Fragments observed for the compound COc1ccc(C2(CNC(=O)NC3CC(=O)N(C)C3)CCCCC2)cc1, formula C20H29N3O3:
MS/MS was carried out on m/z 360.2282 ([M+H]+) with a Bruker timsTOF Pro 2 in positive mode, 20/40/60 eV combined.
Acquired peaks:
70.0659:30[C4H8N+] 73.0769:22[C3H9N2+] 77.0394:31[C6H5+] 91.0551:33[C7H7+] 95.0863:94[C7H11+] 98.0608:933[C5H8NO+] 112.1128:81[C7H14N+] 115.0871:528[C5H11N2O+] 121.0654:999[C8H9O+] 155.1184:170[C8H15N2O+] 158.0928:124[C6H12N3O2+] 203.1436:133[C14H19O+] 252.1714:32[C13H22N3O2+] 263.1761:236[C15H23N2O2+] 360.2287:414[C20H30N3O3+]
